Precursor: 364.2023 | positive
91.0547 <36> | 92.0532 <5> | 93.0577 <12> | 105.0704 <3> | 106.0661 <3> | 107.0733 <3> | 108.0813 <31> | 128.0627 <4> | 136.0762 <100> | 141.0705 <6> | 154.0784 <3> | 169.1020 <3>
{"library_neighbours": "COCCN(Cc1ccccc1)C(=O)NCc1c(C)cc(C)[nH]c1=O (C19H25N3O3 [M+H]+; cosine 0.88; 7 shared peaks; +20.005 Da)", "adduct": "[M+H]+", "formula": "C22H25N3O2", "fragments": "154.0784 C12H10+, 141.0705 C11H9+, 136.0762 C8H10NO+, 128.0627 C10H8+, 108.0813 C7H10N+, 106.0661 C7H8N+, 93.0577 C6H7N+, 91.0547 C7H7+", "groups": "urea; benzene ring; pyridine; pyrrolidine", "smiles": "Cc1cc(C)c(CNC(=O)N2C3C=C(c4ccccc4)CC2CC3)c(=O)[nH]1", "name": "N-[(4,6-dimethyl-2-oxo-1,2-dihydropyridin-3-yl)methyl]-3-phenyl-8-azabicyclo[3.2.1]oct-2-ene-8-carboxamide", "instrument": "Bruker timsTOF Pro 2", "collision_energy": "60 eV", "ccs": "192.9"}
